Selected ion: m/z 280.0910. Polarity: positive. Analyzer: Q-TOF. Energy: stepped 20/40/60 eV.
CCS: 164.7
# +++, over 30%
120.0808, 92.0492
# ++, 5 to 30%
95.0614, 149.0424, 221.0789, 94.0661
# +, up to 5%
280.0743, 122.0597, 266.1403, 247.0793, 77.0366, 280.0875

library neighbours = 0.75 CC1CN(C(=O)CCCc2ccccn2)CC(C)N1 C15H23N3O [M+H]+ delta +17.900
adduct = [M+H-H2O]+
formula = C16H15N3OS
precursor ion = C16H14N3S+
rdbe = 11
groups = amide, benzene ring, pyridine, thiazole
smiles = CCC(NC(=O)c1ccc2ncsc2c1)c1ccccn1
